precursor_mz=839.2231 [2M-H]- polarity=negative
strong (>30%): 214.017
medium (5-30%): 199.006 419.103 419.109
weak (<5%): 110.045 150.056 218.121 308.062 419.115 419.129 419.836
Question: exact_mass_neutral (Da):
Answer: 420.1155
Question: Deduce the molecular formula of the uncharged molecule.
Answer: C20H21FN2O5S
Question: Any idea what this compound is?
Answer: methyl 4-({4-[(4-fluorophenyl)carbamoyl]piperidin-1-yl}sulfonyl)benzoate
Question: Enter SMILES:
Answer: COC(=O)c1ccc(S(=O)(=O)N2CCC(C(=O)Nc3ccc(F)cc3)CC2)cc1
Question: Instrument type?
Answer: Bruker timsTOF Pro 2
Question: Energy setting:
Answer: 60 eV
Question: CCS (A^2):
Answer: 269.9
